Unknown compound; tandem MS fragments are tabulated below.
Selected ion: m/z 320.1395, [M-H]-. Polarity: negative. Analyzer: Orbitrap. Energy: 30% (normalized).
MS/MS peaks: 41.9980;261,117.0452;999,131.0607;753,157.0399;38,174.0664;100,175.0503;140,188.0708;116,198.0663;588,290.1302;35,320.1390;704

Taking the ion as [M-H]-, the neutral mass is 320.1395 + 1.0073 = 321.1468 Da.
Candidates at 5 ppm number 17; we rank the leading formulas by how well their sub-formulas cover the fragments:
C19H19N3O2 -3.0 ppm, 99%
C9H17F2N9O2 -1.7 ppm, 90%
C12H16FN9O +1.8 ppm, 90%
C10H21FN7O2P -3.3 ppm, 90%
C14H20ClN7 -0.3 ppm, 77%
On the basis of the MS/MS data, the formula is C19H19N3O2 (-3.0 ppm; 12 rings and double bonds).
Product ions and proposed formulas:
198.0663 C11H8N3O-, loss of C8H10O
188.0708 C11H10NO2-, loss of C8H8N2
174.0664 C9H8N3O-, loss of C10H10O
157.0399 C9H5N2O-, loss of C10H13NO
131.0607 C8H7N2-, loss of C11H11NO2
117.0452 C7H5N2-, loss of C12H13NO2
41.9980 CNO-, loss of C18H18N2O; cyanate
Q: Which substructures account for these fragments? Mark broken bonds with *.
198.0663 *C(*)CNC(=O)Cn1cnc2ccccc21
188.0708 *C(=O)NCC1Cc2ccccc2CO1
174.0664 *NC(=O)Cn1cnc2ccccc21
157.0399 *C(=O)Cn1cnc2ccccc21
Conclusion: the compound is O=C(Cn1cnc2ccccc21)NCC1Cc2ccccc2CO1, formula C19H19N3O2.
Configuration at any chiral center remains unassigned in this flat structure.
